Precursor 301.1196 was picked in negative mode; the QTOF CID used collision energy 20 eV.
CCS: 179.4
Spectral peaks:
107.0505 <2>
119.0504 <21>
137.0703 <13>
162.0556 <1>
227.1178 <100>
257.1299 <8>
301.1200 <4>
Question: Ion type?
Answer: [M-H]-
Question: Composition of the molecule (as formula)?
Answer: C16H18N2O4
Question: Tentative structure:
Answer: COc1ccc(CNC(=O)C2(C#N)CCCC2)cc1C(=O)O
Question: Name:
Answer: 5-{[(1-cyanocyclopentyl)formamido]methyl}-2-methoxybenzoic acid
